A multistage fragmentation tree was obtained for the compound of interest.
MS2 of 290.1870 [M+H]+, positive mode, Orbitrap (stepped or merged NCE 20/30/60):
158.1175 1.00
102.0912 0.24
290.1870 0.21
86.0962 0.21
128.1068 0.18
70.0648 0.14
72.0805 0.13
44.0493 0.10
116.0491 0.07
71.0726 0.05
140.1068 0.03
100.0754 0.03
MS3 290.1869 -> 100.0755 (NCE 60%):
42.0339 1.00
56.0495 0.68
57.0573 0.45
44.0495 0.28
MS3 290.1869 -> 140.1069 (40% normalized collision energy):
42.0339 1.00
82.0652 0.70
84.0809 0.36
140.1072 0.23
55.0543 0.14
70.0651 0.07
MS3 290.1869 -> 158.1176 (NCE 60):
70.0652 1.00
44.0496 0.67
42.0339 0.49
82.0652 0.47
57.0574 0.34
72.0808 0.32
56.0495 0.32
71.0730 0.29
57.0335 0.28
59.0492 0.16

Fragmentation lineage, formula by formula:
C16H24N3O2+ -(C11H14N2O)-> C5H10NO+
C16H24N3O2+ -(C8H10N2O)-> C8H14NO+
C16H24N3O2+ -(C8H8N2)-> C8H16NO2+
Q: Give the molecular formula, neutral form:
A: C16H23N3O2
Q: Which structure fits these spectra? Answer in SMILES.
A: C(NCc1ccc(C#N)cc1)C1(CO)COCC(C)N1C
